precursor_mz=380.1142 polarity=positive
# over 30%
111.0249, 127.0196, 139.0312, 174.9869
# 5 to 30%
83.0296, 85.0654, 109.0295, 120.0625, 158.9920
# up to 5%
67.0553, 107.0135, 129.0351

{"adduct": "[M+H]+", "candidate_formulas": "C15H23Cl2N3O4 (+1.0 ppm), C16H20F3NO4S (+1.1 ppm), C20H12F3N5 (+6.4 ppm), C16H17F4NO5 (+7.0 ppm); 128 CHNOPSFCl formulas within 10 ppm", "formula": "C16H20F3NO4S", "smiles": "O=S(=O)(c1ccc(OC2CCOCC2)c(F)c1)N(CC(F)F)C1CC1", "instrument": "Bruker timsTOF Pro 2", "collision_energy": "40 eV", "ccs": "184.2"}
